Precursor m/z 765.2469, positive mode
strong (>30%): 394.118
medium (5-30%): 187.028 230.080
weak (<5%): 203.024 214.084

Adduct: [2M+Na]+
Neutral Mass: 371.1281
Formula: C19H18FN3O4
Smiles: CCOc1ccc(-c2nonc2NC(=O)c2ccccc2F)cc1OCC
Instrument: Bruker timsTOF Pro 2
Collision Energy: 40 eV
Ccs: 288.1
